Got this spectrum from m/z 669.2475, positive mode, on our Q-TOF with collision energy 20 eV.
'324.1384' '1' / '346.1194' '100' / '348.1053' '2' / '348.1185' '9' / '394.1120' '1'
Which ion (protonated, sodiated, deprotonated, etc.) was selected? [2M+Na]+. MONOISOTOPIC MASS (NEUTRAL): 323.1304. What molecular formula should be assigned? C15H21N3O3S.
